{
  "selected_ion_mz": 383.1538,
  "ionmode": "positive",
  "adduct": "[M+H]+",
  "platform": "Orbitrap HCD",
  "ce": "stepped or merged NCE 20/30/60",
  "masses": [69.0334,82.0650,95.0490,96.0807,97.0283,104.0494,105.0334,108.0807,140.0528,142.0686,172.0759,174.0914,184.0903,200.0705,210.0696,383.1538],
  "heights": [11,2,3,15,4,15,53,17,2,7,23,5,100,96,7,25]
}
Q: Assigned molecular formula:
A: C20H22N4O2S
Q: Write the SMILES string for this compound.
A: Cc1oc(-c2ccccc2)nc1CC(=O)Nc1ncc(C2CCNCC2)s1
